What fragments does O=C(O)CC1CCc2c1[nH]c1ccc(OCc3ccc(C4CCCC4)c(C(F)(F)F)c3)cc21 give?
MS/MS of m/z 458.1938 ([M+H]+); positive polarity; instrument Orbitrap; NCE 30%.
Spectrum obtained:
ABUNDANT: [159.0416 [C8H6F3+], 227.1043 [C13H14F3+]]
LESS ABUNDANT: [185.0573 [C10H8F3+], 203.0941 [C12H13NO2+], 230.0814 [C13H12NO3+], 231.0888 [C13H13NO3+], 398.1720 [C24H23F3NO+], 430.1981 [C25H27F3NO2+], 458.1935 [C26H27F3NO3+]]
LOW ABUNDANCE: [67.0543 [C5H7+], 172.0760 [C11H10NO+], 202.0859 [C12H12NO2+]]
